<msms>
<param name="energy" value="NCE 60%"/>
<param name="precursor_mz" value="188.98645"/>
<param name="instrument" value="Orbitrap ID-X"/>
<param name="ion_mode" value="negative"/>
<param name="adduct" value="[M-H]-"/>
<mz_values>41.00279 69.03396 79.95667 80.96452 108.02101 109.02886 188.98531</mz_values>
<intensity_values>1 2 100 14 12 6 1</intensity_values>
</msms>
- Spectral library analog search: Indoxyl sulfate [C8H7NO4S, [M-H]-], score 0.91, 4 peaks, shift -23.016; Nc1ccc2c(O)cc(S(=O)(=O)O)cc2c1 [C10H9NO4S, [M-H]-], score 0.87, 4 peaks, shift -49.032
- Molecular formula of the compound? C6H6O5S
- Which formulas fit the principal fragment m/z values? 109.02886 C6H5O2-; 108.02101 C6H4O2-; 80.96452 HO3S-; 79.95667 O3S-
- Which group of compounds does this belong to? Benzene and substituted derivatives / Benzenesulfonic acids and derivatives
- So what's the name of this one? 2,5-Dihydroxybenzenesulfonic Acid
- Give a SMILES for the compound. O=S(=O)(O)c1cc(O)ccc1O
